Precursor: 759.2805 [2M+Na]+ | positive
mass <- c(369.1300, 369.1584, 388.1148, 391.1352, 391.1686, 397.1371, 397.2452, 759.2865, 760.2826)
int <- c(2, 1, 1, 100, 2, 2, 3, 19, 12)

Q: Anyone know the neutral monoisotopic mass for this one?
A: 368.1449
Q: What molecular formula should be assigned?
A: C20H18F2N4O
Q: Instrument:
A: Bruker timsTOF Pro 2
Q: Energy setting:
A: 20 eV
Q: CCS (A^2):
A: 282.0
